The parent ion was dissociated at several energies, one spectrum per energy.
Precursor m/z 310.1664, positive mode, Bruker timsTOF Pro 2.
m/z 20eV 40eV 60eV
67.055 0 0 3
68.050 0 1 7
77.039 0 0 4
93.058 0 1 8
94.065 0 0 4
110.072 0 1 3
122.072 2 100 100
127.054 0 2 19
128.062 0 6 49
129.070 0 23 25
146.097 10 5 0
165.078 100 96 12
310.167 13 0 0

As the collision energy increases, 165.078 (C7H9N4O+) gives way to 122.072 (C6H8N3+) as the dominant ion.
Ionized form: [M+H]+. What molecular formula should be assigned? C17H19N5O. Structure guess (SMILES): O=C(NCc1nnc2n1CCC2)N1CC=C(c2ccccc2)C1.
